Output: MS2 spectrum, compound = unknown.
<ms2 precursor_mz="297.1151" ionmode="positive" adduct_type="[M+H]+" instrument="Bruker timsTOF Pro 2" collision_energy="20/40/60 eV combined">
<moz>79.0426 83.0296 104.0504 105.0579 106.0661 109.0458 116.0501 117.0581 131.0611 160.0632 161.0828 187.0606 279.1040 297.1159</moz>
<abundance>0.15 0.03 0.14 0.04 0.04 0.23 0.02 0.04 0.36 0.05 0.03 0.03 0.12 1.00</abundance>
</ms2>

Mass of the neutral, [M+H]+ basis: 297.1151 - 1.0073 = 296.1078 Da
Neutral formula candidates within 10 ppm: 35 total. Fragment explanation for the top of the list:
C16H13FN4O +1.6 ppm, 100%
C13H14F2N4O2 -2.2 ppm, 100%
C14H18FN2O2P -3.9 ppm, 98%
C15H18ClFN2O -4.5 ppm, 98%
Peak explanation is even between C16H13FN4O and C13H14F2N4O2. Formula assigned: C16H13FN4O (+1.6 ppm, RDBE 12).
My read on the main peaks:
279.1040 C16H12FN4+, loss of water (H2O)
109.0458 C7H6F+, loss of C9H8N4O; fluorobenzyl
Fragment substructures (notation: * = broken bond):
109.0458 *Cc1ccc(F)cc1
The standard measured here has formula C16H13FN4O and structure O=C(Cc1ccc(F)cc1)Nc1cc(-c2ccncc2)n[nH]1.
Be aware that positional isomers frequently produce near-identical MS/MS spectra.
